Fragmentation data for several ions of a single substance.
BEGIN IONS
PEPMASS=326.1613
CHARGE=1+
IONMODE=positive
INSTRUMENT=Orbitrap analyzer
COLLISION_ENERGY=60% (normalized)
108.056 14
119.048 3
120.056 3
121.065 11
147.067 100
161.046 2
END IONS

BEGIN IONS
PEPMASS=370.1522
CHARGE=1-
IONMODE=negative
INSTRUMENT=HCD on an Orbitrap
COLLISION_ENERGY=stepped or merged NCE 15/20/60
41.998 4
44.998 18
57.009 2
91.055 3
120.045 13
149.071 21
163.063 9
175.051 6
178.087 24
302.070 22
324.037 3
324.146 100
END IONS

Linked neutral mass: 325.1540 from 326.1613 as [M+H]+, 325.1540 from 370.1522 as [M+HCOO]-
{"formula": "C17H19N5O2", "fragments": "from the [M+HCOO]- precursor, 324.146 C17H18N5O2-; 178.087 C10H12NO2-; 41.998 CNO-", "smiles": "c1(OC)cccc(CNC(=O)CCNc2cnc3cnccn23)c1", "name": "3-({IMIDAZO[1,2-A]PYRAZIN-3-YL}AMINO)-N-[(3-METHOXYPHENYL)METHYL]PROPANAMIDE"}
